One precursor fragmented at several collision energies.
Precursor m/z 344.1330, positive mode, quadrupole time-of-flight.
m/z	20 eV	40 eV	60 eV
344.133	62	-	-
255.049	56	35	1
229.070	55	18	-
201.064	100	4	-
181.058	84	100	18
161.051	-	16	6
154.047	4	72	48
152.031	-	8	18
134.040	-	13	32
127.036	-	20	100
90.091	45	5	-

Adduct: [M+H]+. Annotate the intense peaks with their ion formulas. 255.049 C10H6F3N4O+, 229.070 C9H8F3N4+, 127.036 C7H5F2+, 90.091 C4H12NO+. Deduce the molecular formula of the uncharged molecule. C14H16F3N5O2. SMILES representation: CCC(CO)NC(=O)Nc1cn(-c2ccccc2C(F)(F)F)nn1.
